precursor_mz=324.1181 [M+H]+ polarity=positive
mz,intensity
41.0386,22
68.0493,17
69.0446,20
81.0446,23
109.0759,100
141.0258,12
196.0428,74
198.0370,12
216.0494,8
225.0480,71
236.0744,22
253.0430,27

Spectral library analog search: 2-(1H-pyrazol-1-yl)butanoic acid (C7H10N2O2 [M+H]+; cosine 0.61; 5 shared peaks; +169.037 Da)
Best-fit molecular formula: C13H12F3N7
For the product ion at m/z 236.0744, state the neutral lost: C3H5FN2
What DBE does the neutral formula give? 10
Annotation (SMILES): FC(F)(F)c1nnc2ccc(N3CC(Cn4ccnc4)C3)nn12
Instrument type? Orbitrap ID-X
Energy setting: 60% (normalized)
